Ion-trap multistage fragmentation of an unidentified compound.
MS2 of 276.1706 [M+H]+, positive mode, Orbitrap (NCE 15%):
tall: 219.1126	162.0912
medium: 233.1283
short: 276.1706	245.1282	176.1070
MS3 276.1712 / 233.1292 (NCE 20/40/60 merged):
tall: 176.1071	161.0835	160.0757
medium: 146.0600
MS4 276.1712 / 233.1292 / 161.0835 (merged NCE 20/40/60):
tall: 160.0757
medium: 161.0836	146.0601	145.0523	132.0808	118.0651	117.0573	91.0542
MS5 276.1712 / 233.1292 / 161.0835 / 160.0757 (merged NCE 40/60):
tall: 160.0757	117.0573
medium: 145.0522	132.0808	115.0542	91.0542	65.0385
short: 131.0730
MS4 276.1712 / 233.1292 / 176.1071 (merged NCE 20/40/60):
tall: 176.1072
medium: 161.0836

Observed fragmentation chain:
C15H22N3O2+, minus C2H5N gives C13H17N2O2+, minus C3H6NO gives C10H11NO+, minus H gives C10H10NO+
C15H22N3O2+, minus C2H5N gives C13H17N2O2+, minus C2H3NO gives C11H14NO+
Formula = C15H21N3O2
Np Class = Alkaloids; Tryptophan alkaloids
Name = physostigmine
Smiles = CNC(=O)Oc1ccc2c(c1)C1(C)CCN(C)C1N2C
